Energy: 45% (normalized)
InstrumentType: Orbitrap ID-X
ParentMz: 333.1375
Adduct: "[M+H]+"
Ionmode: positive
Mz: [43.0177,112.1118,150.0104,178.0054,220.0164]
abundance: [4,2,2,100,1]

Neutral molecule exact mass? 332.1292
Formula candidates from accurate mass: C17H26Cl2O2 (-2.3 ppm), C18H21ClN2O2 (+3.2 ppm), C24H16N2 (-3.4 ppm), C13H21FN4O3S (-4.9 ppm); 30 CHNOPSFCl formulas within 5 ppm
What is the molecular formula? C18H21ClN2O2
Q: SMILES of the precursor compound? Cc1onc(-c2ccccc2Cl)c1C(=O)N1CC(C)CC(C)C1
